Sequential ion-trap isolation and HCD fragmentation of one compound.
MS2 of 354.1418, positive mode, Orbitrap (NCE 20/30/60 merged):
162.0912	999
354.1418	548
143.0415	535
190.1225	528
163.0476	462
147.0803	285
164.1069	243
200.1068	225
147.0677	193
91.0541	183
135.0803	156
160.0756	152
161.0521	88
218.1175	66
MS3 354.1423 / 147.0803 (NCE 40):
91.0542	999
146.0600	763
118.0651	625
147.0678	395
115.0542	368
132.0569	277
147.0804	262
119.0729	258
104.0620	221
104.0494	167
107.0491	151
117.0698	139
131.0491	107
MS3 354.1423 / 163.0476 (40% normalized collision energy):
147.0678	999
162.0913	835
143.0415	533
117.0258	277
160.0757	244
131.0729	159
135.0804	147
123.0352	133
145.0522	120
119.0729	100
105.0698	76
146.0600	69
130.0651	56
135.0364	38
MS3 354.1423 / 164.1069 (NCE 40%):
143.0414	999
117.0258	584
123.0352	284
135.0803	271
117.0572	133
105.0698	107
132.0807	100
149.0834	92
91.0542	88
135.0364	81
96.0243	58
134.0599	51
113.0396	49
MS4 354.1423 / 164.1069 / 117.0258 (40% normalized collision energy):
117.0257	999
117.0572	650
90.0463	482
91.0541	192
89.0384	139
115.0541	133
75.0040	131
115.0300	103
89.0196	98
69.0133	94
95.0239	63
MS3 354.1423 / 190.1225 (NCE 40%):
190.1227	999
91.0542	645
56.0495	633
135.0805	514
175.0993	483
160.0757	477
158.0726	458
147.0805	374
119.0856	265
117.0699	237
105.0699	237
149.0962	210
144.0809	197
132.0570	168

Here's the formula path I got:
C17H19F3N3O2+, minus C7H8F3N3O gives C10H11O+
C17H19F3N3O2+, minus C11H13NO2 gives C6H6F3N2+
C17H19F3N3O2+, minus C7H5F3N2O gives C10H14NO+
C17H19F3N3O2+, minus C5H3F3N2O gives C12H16NO+
{"adduct": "[M+H]+", "formula": "C17H18F3N3O2", "smiles": "COc1cccc2c1CN(C(=O)C(C)n1ccc(C(F)(F)F)n1)CC2"}
